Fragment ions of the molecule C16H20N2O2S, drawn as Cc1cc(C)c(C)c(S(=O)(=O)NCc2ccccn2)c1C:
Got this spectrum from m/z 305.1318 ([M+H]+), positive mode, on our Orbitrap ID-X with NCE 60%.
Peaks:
>30%	79.0413 [C5H5N+], 105.0696, 107.0601 [C6H7N2+], 133.1010 [C10H13+]
5-30%	80.0491 [C5H6N+], 91.0539, 93.0570 [C6H7N+], 93.0696, 108.0679 [C6H8N2+], 110.0597, 111.0312, 118.0775 [C9H10+], 131.0854 [C10H11+], 171.0224 [C6H7N2O2S+]
<5%	92.0492 [C6H6N+], 115.0540 [C9H7+]
